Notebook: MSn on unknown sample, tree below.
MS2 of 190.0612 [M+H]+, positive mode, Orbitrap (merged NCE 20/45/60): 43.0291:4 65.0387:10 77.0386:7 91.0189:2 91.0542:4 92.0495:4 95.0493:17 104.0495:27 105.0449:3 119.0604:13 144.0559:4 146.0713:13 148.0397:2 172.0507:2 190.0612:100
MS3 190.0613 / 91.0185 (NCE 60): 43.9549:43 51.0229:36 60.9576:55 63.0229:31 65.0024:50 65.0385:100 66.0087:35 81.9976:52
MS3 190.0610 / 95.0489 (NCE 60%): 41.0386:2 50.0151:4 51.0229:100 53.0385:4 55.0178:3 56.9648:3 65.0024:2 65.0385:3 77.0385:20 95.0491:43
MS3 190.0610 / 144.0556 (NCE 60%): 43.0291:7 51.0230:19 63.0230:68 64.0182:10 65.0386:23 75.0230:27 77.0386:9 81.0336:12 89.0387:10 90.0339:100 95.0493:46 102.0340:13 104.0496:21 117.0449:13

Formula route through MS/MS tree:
C9H8N3O2+, minus C3H5N3O gives C6H3O+
C9H8N3O2+, minus C3HN3O gives C6H7O+
C9H8N3O2+, minus CH2O2 gives C8H6N3+
Question: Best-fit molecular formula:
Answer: C9H7N3O2
Question: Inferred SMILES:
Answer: O=C(O)c1ccc(-c2ncn[nH]2)cc1
